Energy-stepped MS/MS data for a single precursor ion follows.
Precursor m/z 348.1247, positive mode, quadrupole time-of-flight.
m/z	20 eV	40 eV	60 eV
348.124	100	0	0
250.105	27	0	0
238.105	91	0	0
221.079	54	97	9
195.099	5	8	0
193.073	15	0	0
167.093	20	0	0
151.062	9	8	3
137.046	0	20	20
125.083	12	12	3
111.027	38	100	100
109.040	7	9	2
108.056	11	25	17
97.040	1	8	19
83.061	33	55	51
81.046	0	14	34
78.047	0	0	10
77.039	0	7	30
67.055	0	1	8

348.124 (C14H18N7O2S+) dominates at low energy and 111.027 (C6H7S+) at high energy.
{"adduct": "[M+H]+", "formula": "C14H17N7O2S", "smiles": "Cc1nc(Cn2nnc(NC(=O)NCCc3cccs3)c2C)no1"}
